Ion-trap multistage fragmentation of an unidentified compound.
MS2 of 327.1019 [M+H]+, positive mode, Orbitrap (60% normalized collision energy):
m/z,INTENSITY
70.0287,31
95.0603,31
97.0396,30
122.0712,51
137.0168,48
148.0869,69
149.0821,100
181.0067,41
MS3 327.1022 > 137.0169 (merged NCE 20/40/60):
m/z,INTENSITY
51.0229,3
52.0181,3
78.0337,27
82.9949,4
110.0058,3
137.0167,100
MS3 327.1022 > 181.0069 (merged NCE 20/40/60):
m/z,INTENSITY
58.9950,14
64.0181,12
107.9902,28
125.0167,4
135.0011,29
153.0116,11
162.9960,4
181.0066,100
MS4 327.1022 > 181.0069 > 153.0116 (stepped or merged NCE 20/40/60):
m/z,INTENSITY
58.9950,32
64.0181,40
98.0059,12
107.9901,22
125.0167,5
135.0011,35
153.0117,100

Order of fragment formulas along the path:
C15H15N6OS+ -(C9H10N4O)-> C6H5N2S+
State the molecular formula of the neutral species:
C15H14N6OS
Output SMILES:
O=C(c1nc2cnccc2s1)N1CCN(c2cnccn2)CC1
